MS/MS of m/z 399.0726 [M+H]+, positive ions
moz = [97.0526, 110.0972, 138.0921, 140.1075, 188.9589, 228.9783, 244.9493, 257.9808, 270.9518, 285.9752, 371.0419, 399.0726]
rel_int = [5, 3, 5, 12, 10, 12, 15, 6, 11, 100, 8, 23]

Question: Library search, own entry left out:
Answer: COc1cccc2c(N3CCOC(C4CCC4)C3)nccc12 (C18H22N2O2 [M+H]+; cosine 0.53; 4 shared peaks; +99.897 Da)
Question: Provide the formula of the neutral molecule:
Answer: C17H20BrFN2O3
Question: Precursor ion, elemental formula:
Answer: C17H21BrFN2O3+
Question: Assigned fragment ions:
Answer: 371.0419 C15H17BrFN2O3+; 285.9752 C10H8BrFN2O2+; 244.9493 C8H5BrFNO2+; 188.9589 C6H5BrFN+; 140.1075 C8H14NO+
Question: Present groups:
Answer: amide, benzene ring, aryl fluoride, aryl bromide
Question: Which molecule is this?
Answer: N-(4-bromo-2-ethoxy-5-fluorophenyl)-4-methyl-2-(2-methylpropyl)-1,3-oxazole-5-carboxamide
Question: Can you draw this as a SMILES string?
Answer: CCOc1cc(Br)c(F)cc1NC(=O)c1oc(CC(C)C)nc1C
Question: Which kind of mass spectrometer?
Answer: Bruker timsTOF Pro 2
Question: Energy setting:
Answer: 40 eV
Question: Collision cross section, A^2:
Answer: 191.3
